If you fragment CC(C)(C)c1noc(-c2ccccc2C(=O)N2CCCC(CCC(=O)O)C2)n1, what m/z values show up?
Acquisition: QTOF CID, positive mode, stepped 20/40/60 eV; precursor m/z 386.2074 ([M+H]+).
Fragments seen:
picco 117.0455: 32 C7H5N2+
picco 133.0297: 33
picco 160.0407: 24
picco 173.0326: 52
picco 173.0378: 25
picco 175.0504: 16 C9H7N2O2+
picco 229.0953: 100 C13H13N2O2+
picco 230.0639: 9
picco 230.0900: 32
picco 288.1209: 57
picco 386.2075: 88 C21H28N3O4+
Ion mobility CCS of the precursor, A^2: 188.4
